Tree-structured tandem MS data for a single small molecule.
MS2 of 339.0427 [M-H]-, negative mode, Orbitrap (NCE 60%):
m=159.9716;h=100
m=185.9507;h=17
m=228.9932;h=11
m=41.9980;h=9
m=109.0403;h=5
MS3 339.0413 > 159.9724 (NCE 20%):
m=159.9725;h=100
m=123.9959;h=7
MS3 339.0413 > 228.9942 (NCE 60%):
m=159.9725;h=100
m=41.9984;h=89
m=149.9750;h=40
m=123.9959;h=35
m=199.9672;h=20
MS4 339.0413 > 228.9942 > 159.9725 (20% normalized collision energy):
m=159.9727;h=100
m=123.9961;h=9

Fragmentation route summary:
C14H13Cl2N4O2- -(C8H9N3O2)-> C6H4Cl2N-
C14H13Cl2N4O2- -(C5H6N2O)-> C9H7Cl2N2O- -(C3H3NO)-> C6H4Cl2N-
Q: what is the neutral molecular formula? C14H14Cl2N4O2
Predicted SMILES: Cc1noc(C2CN(CC(=O)Nc3ccc(Cl)c(Cl)c3)C2)n1
